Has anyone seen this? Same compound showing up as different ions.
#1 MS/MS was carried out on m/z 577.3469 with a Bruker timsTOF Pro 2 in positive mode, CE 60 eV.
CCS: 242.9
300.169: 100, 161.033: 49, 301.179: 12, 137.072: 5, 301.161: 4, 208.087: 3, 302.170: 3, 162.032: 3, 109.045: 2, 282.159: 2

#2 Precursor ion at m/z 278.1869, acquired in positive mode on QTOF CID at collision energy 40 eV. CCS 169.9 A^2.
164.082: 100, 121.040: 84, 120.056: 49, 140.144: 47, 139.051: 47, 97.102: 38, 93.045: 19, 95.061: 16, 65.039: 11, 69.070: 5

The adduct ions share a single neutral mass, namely 277.1788 from 577.3469 as [2M+Na]+, 277.1796 from 278.1869 as [M+H]+.
Q: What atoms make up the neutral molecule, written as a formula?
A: C15H23N3O2
Q: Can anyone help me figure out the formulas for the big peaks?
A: from the [M+H]+ precursor, 164.082 C8H10N3O+, 140.144 C9H18N+, 121.040 C6H5N2O+, 120.056 C6H6N3+, 97.102 C7H13+
Q: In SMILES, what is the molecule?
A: Cc1ccc(C(=O)N(CCO)CC2CCCCC2)nn1
